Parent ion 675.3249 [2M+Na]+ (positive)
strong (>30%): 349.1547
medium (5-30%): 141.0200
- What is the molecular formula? C16H26N2O3S
- MS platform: Bruker timsTOF Pro 2
- CE: 60 eV
- CCS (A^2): 270.4
